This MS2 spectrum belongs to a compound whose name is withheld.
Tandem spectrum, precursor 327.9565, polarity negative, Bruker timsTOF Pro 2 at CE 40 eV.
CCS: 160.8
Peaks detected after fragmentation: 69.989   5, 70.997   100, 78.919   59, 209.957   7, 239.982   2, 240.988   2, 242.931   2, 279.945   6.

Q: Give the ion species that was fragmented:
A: [M-H]-
Q: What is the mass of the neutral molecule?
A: 328.9634
Q: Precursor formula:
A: C11H8BrFN3OS-
Q: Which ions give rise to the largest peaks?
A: 209.957 C8H5BrNO-, 78.919 Br-
Q: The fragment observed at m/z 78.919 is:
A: Br-
Q: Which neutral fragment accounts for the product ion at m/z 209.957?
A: C3H3FN2S
Q: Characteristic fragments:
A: 78.919 = bromide
Q: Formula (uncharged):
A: C11H9BrFN3OS
Q: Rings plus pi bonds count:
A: 8
Q: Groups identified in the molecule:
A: amide, benzene ring, aryl fluoride, aryl bromide
Q: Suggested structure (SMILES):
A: Cc1nnsc1C(=O)Nc1ccc(Br)c(C)c1F
